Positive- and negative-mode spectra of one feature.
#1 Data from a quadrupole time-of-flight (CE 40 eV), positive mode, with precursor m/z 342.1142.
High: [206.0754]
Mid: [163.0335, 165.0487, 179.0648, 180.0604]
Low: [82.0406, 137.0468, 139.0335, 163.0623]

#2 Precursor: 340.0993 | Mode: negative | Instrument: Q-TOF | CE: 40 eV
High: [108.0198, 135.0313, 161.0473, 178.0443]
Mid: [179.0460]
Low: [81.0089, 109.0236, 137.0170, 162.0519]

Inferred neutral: 341.1069 from 342.1142 as [M+H]+, 341.1066 from 340.0993 as [M-H]-
FORMULA: C15H15N7OS
FRAGMENTS: from the [M-H]- precursor, 178.0443 C8H8N3S-, 161.0473 C7H5N4O-, 135.0313 C5H3N4O-
SMILES: Cc1nc(NC(C)c2nnc3c(=O)[nH]ccn23)c2c(C)csc2n1
